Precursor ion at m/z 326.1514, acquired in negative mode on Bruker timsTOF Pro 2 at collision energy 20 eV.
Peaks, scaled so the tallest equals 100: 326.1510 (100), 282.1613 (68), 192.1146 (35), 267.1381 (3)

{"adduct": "[M-H]-", "candidate_formulas": "C18H21N3O3 (+1.2 ppm), C13H24F3N3OS (-1.7 ppm), C10H25N5O5S (+3.2 ppm), C14H27ClFNO4 (-7.9 ppm), C13H27F2N3S2 (-8.5 ppm); 38 CHNOPSFCl formulas within 10 ppm", "formula": "C18H21N3O3", "fragments": "282.1613 C17H20N3O-, 192.1146 C10H14N3O-", "groups": "carboxylic acid, amide, benzene ring, pyrazole", "smiles": "CN(Cc1ccc(C(=O)O)cc1)C(=O)c1ccnn1C1CCCC1"}
